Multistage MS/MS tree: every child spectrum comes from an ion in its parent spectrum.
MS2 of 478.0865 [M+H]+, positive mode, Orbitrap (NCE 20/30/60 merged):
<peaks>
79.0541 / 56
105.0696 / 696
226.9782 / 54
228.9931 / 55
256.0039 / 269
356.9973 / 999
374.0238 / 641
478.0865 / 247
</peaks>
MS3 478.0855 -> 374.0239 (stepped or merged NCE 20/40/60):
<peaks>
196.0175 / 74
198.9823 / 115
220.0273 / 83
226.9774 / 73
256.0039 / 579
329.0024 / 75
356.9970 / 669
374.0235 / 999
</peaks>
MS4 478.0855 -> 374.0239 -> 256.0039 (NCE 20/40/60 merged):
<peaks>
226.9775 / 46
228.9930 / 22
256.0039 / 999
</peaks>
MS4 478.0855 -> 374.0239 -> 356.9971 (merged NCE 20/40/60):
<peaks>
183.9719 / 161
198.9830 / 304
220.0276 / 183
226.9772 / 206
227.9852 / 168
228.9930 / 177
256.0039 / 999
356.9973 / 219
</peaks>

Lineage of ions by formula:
C21H22Cl2N5O2S+ -(C8H8)-> C13H14Cl2N5O2S+ -(H3N)-> C13H11Cl2N4O2S+
formula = C21H21Cl2N5O2S
smiles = CC(NC(=O)CSc1nnc(CC(=O)Nc2ccc(Cl)c(Cl)c2)n1C)c1ccccc1
